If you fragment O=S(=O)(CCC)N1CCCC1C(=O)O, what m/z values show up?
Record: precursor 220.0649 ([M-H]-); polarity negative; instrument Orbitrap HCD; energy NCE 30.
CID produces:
114.056 100
107.017 19
63.962 13
